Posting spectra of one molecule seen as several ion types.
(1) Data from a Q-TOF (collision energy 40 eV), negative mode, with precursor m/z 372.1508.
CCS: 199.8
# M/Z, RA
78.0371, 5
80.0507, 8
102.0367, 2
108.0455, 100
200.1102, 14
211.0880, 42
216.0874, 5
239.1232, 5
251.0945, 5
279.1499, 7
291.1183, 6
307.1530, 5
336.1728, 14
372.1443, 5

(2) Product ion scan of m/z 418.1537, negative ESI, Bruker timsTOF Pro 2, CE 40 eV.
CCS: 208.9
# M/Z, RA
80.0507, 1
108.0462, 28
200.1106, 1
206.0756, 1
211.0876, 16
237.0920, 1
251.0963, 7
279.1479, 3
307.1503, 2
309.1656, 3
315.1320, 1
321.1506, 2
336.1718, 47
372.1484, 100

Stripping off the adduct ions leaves 373.1581 from 372.1508 as [M-H]-; 373.1555 from 418.1537 as [M+HCOO]-.
1. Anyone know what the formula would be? C20H24ClN3O2
2. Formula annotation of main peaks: from the [M-H]- precursor, 336.1728 C20H22N3O2-; 211.0880 C13H11N2O-; 200.1102 C13H14NO-; 108.0455 C6H6NO-; 80.0507 C5H6N-
3. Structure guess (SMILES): CC1CCCCN1C(=O)c1ccc(NCc2ccn(C)c(=O)c2)cc1Cl
